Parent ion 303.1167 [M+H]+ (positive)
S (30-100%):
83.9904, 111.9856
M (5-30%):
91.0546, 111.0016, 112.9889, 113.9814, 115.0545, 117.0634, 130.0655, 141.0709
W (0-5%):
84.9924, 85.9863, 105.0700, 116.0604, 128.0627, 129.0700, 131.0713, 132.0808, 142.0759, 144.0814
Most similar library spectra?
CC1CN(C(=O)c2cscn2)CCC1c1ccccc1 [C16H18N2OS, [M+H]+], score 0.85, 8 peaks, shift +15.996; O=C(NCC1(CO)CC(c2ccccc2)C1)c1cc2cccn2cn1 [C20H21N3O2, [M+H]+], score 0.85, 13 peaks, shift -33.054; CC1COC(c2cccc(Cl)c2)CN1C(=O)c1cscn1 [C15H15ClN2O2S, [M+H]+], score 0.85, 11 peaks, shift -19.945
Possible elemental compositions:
C16H18N2O2S (+1.7 ppm), C18H19ClO2 (+6.8 ppm), C9H23N2O5PS (+9.6 ppm); 49 CHNOPSFCl formulas within 10 ppm
Proposed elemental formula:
C16H18N2O2S
Identify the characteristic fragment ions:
91.0546 = benzyl/tropylium
Can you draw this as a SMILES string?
c1(C2CN(C(=O)c3cscn3)C(C)CO2)ccccc1C
Which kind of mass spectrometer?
Bruker timsTOF Pro 2
CE:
60 eV
Collision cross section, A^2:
169.2
